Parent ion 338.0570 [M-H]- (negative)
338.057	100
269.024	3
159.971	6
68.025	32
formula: C14H15Cl2N5O
groups: amide, tertiary amine, benzene ring, pyrrolidine, aryl chloride
smiles: O=C(CN1CCC(n2ccnn2)C1)Nc1ccc(Cl)cc1Cl
instrument: Orbitrap ID-X
collision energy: merged NCE 20/30/60
